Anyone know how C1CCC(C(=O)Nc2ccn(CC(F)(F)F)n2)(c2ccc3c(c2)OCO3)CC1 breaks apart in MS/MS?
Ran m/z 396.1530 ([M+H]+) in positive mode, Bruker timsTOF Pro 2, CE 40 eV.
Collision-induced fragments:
{"mz": [135.045,203.108,192.039,166.060,274.118,256.107,173.097,81.070,246.123,145.066,109.065,172.033],
 "RelativeIntensity": [100,47,37,26,18,18,14,8,5,4,4,3]}
CCS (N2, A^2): 191.8
